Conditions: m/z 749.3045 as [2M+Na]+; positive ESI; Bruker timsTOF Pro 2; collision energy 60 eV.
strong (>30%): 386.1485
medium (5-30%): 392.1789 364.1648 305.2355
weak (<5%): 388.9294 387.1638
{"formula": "C21H21N3O3"}
